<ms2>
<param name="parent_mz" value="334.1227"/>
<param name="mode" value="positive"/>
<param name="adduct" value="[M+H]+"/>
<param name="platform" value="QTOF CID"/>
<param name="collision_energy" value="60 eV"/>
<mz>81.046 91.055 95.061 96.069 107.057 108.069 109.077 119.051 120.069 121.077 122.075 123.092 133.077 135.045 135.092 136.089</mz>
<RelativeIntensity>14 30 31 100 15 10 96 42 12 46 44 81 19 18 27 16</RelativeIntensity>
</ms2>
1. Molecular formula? C16H19N3O3S
2. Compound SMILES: Cc1cn2c(n1)CCC(NS(=O)(=O)c1ccc3c(c1)CCO3)C2
3. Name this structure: N-{2-methyl-5H,6H,7H,8H-imidazo[1,2-a]pyridin-6-yl}-2,3-dihydro-1-benzofuran-5-sulfonamide
